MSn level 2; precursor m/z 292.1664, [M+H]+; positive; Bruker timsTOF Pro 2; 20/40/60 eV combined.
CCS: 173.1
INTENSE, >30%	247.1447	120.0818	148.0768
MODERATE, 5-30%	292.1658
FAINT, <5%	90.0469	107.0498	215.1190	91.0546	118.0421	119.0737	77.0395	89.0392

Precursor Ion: C15H22N3O3+
Fragments: 247.1447 C14H19N2O2+; 148.0768 C9H10NO+; 120.0818 C8H10N+
Formula: C15H21N3O3
Smiles: CNC(=O)c1ccc(CN2CC(OC)CC2C(N)=O)cc1
